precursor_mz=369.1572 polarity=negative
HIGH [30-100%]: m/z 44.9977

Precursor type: [M+HCOO]-
Anyone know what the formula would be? C18H20N4O2
Molecular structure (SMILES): O=C(NCCc1ccccc1)NCCn1cc(-c2ccco2)cn1
Instrument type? Orbitrap ID-X
Collision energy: NCE 20
